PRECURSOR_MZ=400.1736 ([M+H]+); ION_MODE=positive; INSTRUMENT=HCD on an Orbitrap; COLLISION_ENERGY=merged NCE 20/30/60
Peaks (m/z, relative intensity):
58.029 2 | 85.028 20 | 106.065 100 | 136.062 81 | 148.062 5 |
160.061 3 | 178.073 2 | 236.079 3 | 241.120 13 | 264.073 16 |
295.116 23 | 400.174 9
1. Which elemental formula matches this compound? C18H21N7O4
2. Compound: Ab-meca
3. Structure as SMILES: CNC(=O)C1OC(n2cnc3c(NCc4ccc(N)cc4)ncnc32)C(O)C1O
